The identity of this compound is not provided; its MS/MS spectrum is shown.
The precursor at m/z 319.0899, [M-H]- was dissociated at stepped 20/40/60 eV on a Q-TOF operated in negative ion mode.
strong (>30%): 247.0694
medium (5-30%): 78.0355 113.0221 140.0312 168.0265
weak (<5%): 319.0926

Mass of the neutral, [M-H]- basis: 319.0899 + 1.0073 = 320.0972 Da
Formula: C16H14F2N2O3, -0.2 ppm, RDBE 10 (one of 73 candidates at 10 ppm).
The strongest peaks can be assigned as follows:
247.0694 C13H9F2N2O-, loss of C3H4O2
168.0265 C8H4F2NO-, loss of C8H9NO2
140.0312 C7H4F2N-, loss of C9H9NO3
113.0221 C6H3F2-, loss of C10H10N2O3
78.0355 C5H4N-, loss of C11H9F2NO3
Result: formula C16H14F2N2O3, SMILES O=C(O)CCN(Cc1ccc(F)c(F)c1)C(=O)c1cccnc1
